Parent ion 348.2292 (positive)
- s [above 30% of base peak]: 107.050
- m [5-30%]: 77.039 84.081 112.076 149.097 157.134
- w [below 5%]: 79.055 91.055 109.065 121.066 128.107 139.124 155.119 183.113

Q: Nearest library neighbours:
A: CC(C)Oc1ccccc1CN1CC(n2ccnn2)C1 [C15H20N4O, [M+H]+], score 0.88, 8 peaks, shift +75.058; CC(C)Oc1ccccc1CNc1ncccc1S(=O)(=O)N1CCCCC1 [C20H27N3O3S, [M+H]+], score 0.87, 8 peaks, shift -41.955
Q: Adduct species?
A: [M+H]+
Q: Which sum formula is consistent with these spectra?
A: C19H29N3O3
Q: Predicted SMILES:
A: CCNC(=O)C1CCCN(C(=O)NCc2ccccc2OC(C)C)C1
Q: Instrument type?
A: Bruker timsTOF Pro 2
Q: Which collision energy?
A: 40 eV
Q: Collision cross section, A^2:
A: 184.4
